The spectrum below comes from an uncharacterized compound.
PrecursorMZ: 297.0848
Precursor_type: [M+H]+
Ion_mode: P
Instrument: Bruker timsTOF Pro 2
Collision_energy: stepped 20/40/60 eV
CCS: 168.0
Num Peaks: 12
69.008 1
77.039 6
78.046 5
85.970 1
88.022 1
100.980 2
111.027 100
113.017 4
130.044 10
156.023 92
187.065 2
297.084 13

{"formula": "C12H16N4OS2", "smiles": "CCc1nnc(NC(=O)N(C)Cc2ccc(C)s2)s1", "name": "3-(5-ethyl-1,3,4-thiadiazol-2-yl)-1-methyl-1-[(5-methylthiophen-2-yl)methyl]urea"}
